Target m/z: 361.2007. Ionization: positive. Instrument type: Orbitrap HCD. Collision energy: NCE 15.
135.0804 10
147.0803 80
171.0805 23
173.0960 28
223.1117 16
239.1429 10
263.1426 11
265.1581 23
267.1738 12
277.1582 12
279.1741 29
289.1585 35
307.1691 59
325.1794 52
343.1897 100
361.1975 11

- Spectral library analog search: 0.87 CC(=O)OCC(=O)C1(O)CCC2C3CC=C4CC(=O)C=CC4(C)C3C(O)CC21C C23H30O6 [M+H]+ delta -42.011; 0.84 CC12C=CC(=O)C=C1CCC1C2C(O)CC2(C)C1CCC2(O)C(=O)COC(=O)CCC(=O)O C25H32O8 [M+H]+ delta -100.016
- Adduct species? [M+H]+
- Monoisotopic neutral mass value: 360.1937
- Candidate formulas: C11H26F2N6O5 (+0.4 ppm), C21H28O5 (-0.7 ppm), C17H24F4N4 (-0.8 ppm), C12H30F2N6S2 (-2.0 ppm), C22H32S2 (-3.1 ppm); 25 CHNOPSFCl formulas within 5 ppm
- Formula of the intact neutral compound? C21H28O5
- Fragment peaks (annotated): 343.1897 C21H27O4+, 325.1794 C21H25O3+, 307.1691 C21H23O2+, 289.1585 C21H21O+, 279.1741 C20H23O+, 265.1581 C19H21O+, 173.0960 C12H13O+, 147.0803 C10H11O+
- Neutral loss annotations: H2O (water) to 343.1897; H4O2 (two waters) to 325.1794
- Class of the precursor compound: Lipids and lipid-like molecules > Steroids and steroid derivatives > Hydroxysteroids
- Structure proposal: CC12C=CC(=O)C=C1CCC1C2C(O)CC2(C)C1CCC2(O)C(=O)CO
- What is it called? prednisolone
